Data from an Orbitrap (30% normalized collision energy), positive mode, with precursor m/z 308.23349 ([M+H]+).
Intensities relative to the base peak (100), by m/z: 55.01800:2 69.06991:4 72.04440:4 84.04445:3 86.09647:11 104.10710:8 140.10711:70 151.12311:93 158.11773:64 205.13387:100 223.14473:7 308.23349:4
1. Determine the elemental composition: C17H29N3O2
2. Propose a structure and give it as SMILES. C=C(C)Cc1c(C)nn(CCC(=O)NC(CO)C(C)C)c1C
